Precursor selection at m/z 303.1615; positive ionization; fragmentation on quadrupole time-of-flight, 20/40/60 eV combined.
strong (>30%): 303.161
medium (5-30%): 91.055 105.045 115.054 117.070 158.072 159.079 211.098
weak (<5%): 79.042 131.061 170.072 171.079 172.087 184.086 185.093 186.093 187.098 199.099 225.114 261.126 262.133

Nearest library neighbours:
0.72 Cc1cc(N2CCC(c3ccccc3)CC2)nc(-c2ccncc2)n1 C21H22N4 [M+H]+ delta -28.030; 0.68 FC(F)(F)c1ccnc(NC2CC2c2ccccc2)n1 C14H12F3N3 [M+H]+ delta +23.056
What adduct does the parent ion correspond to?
[M+H]+
Deduce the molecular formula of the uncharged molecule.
C19H18N4
Top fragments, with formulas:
211.098 C12H11N4+, 158.072 C9H8N3+, 117.070 C9H9+, 115.054 C9H7+, 91.055 C7H7+
Please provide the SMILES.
Cc1cc(NC2CC2c2ccccc2)nc(-c2ccncc2)n1
Compound:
6-methyl-N-(2-phenylcyclopropyl)-2-(pyridin-4-yl)pyrimidin-4-amine
